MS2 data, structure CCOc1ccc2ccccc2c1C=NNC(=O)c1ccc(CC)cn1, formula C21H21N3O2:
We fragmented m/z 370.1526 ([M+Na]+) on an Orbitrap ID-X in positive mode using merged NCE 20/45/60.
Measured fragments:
+++ (> 30 %): 370.1519. ++ (5–30 %): 341.1131. + (≤ 5 %): 129.0542, 161.0962, 324.1104, 331.1440.
